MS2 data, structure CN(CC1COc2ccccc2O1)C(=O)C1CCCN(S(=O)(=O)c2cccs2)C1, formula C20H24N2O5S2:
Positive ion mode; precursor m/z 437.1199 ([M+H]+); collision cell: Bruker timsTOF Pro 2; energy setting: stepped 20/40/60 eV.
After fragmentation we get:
82.996 2
98.991 9
146.958 73
147.045 2
166.069 3
175.984 22
178.071 11
180.103 48
230.031 66
258.026 23
353.117 6
437.120 100
